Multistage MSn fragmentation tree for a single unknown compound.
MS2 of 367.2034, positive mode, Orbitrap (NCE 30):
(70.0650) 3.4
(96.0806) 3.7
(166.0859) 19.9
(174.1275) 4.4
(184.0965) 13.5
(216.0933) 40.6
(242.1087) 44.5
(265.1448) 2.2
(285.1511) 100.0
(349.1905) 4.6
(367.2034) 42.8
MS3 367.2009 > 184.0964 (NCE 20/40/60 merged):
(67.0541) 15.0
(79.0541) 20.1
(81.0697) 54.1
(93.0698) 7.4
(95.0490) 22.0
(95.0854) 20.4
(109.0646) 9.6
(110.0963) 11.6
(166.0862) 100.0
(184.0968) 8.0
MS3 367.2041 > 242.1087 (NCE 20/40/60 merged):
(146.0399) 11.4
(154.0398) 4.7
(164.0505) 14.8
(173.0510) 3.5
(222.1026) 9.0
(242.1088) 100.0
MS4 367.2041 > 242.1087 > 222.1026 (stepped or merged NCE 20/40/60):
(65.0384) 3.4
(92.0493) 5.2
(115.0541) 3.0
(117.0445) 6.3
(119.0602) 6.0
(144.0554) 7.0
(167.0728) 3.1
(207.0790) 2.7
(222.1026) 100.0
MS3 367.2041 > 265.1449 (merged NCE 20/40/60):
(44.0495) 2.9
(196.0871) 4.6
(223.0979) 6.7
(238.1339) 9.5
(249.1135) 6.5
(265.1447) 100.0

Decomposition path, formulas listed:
C20H24FN6+ -(C6H11N3)-> C14H13FN3+ -(FH)-> C14H12N3+
C20H24FN6+ -(C4H7FN2)-> C16H17N4+
{"adduct": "[M+H]+", "formula": "C20H23FN6", "smiles": "Cc1cnn(CCN2CCN(c3ncnc(-c4ccccc4)c3F)CC2)c1"}
